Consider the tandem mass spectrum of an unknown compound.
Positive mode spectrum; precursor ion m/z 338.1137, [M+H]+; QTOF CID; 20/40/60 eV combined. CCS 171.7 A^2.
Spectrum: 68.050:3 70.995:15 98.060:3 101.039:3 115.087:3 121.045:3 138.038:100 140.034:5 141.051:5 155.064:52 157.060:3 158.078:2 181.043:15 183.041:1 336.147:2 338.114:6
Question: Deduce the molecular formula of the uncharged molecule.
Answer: C16H17F2N3OS
Question: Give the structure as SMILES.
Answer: O=C(NCCc1cc(F)ccc1F)NCc1csc(C2CC2)n1
